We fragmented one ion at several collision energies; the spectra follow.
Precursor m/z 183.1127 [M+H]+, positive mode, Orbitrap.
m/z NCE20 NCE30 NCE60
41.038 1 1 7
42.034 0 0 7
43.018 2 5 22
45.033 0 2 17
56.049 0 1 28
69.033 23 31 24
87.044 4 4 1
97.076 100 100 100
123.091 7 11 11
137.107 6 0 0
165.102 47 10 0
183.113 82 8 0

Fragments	165.102 C9H13N2O+, 123.091 C7H11N2+, 97.076 C5H9N2+, 69.033 C4H5O+, 45.033 C2H5O+, 43.018 C2H3O+
Formula	C9H14N2O2
Smiles	Cc1cc(C)n(C(C)CC(=O)O)n1
Name	3-(3,5-dimethyl-1H-pyrazol-1-yl)butanoic acid
